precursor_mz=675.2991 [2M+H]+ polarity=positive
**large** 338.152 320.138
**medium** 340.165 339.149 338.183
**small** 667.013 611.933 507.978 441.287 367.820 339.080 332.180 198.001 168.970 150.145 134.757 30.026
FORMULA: C18H24ClNO3
PRECURSOR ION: C36H49Cl2N2O6+
FRAGMENTS: 338.152 C18H25ClNO3+
SMILES: COc1cccc(Cl)c1C(=O)N1CCCC1C1CCCCC1O
NAME: 2-[1-(2-chloro-6-methoxybenzoyl)pyrrolidin-2-yl]cyclohexan-1-ol
INSTRUMENT: Bruker timsTOF Pro 2
COLLISION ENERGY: 20/40 eV combined
CCS: 243.0
